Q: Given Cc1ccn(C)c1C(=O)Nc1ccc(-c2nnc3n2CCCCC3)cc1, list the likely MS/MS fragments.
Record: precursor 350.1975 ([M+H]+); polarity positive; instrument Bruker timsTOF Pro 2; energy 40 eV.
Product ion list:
**30-100%** 255.1250
**5-30%** 350.1991 213.0785 122.0613 229.1463
**0-5%** 199.0627 200.0703 230.1319
Ion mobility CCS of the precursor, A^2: 194.0
